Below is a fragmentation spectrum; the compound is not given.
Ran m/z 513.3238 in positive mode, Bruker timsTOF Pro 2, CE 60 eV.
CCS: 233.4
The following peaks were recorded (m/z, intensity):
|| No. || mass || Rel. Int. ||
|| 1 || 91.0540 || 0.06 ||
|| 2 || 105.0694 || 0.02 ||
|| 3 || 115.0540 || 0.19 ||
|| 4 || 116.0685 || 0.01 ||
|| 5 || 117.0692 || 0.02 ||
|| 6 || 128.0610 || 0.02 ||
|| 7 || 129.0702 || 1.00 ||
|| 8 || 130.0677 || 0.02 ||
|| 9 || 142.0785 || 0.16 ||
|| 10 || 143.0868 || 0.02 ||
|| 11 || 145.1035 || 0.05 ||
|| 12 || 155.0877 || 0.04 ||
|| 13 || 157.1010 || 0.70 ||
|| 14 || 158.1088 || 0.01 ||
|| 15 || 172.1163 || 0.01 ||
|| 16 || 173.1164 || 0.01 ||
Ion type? [2M+H]+. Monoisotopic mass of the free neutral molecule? 256.1576. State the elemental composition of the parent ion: C32H41N4O2+. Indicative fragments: 91.0540 = benzyl/tropylium. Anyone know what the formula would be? C16H20N2O. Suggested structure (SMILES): O=C(NCC1CC12CCc1ccccc12)NC1CC1.
